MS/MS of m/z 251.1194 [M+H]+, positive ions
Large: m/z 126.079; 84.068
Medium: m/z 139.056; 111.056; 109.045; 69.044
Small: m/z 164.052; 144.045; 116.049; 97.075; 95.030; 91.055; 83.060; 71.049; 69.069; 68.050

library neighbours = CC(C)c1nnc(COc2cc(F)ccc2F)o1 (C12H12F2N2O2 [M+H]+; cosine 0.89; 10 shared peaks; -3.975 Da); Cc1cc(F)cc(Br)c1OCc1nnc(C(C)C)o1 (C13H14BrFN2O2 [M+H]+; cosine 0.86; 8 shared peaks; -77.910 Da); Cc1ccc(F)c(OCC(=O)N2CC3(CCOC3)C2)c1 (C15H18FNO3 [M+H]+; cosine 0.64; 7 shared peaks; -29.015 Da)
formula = C13H15FN2O2
fragments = 139.056 C8H8FO+; 126.079 C6H10N2O+; 109.045 C7H6F+; 84.068 C4H8N2+; 69.044 C3H5N2+
diagnostic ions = 109.045 = fluorobenzyl
smiles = Cc1cc(F)ccc1OCc1nnc(C(C)C)o1
instrument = Bruker timsTOF Pro 2
collision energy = 40 eV
ccs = 159.4
